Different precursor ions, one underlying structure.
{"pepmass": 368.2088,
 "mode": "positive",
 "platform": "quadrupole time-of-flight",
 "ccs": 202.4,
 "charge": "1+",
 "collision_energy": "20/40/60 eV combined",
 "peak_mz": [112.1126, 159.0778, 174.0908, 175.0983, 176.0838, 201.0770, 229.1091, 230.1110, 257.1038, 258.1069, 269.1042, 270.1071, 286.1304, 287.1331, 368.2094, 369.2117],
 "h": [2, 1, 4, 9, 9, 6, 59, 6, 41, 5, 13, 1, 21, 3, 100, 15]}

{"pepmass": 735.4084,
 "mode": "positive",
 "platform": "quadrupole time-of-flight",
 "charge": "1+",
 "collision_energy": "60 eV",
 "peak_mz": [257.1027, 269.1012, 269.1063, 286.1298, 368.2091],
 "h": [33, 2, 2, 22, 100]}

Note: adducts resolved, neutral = 367.2015 from 368.2088 as [M+H]+, 367.2006 from 735.4084 as [2M+H]+.
{"formula": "C20H25N5O2", "fragments": "from the [2M+H]+ precursor, 368.2091 C20H26N5O2+; 286.1298 C14H16N5O2+; 257.1027 C13H13N4O2+", "smiles": "Cn1cnnc1-c1ccc(NC(=O)C2CC(=O)N(C3CCCCC3)C2)cc1"}
